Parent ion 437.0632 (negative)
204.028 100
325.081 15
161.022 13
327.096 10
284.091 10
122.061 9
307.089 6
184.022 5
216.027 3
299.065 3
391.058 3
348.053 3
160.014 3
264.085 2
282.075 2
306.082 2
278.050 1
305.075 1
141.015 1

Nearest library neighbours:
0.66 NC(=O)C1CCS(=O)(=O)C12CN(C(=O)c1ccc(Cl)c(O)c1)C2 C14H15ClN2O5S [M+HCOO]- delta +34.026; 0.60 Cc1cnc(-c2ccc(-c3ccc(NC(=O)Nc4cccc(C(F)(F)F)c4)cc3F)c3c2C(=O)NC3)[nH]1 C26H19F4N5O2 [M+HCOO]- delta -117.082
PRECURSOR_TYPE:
[M+HCOO]-
What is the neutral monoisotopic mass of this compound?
392.0654
Determine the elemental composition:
C15H15F3N2O5S
Structure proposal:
NC(=O)C1CCS(=O)(=O)C12CN(C(=O)c1ccc(C(F)(F)F)c(O)c1)C2
Which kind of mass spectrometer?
Bruker timsTOF Pro 2
CE:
40 eV
Collision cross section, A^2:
187.7
